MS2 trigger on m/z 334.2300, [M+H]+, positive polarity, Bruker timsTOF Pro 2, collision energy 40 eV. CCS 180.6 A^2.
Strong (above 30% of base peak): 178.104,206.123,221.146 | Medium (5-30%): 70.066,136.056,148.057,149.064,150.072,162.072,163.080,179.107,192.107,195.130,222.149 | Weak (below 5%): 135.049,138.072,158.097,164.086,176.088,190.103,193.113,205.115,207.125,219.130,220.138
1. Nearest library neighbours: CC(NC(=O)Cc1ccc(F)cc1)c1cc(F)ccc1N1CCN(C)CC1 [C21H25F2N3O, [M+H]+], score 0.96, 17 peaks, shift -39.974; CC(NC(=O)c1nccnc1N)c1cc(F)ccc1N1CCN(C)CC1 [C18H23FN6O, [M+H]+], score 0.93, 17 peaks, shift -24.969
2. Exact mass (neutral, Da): 333.2216
3. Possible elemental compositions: C19H28FN3O (+3.2 ppm), C14H28F5N3 (+7.2 ppm), C18H36ClNS (-8.9 ppm); 14 CHNOPSFCl formulas within 10 ppm
4. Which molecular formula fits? C19H28FN3O
5. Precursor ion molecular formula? C19H29FN3O+
6. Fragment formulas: 221.146 C13H18FN2+, 206.123 C12H15FN2+, 178.104 C11H13FN+
7. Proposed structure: CC(NC(=O)C1CCCC1)c1cc(F)ccc1N1CCN(C)CC1
